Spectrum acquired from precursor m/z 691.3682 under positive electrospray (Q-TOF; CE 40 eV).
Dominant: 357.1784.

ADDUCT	[2M+Na]+
FORMULA	C18H26N2O4
